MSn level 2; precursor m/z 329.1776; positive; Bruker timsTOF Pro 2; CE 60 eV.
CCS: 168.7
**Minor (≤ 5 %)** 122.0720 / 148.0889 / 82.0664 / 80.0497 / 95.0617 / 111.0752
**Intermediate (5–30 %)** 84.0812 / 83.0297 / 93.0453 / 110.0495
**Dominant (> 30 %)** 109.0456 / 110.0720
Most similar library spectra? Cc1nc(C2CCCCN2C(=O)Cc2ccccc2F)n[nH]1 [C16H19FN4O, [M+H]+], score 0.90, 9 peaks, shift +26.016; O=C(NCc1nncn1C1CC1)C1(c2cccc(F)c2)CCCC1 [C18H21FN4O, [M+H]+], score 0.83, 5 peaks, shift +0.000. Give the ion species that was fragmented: [M+H]+. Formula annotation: C18H21FN4O. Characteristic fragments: 109.0456 = fluorobenzyl; 84.0812 = tetrahydropyridinium (piperidine type). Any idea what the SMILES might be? Cc1ccc(NC2CCN(C(=O)Cc3cccc(F)c3)CC2)nn1.
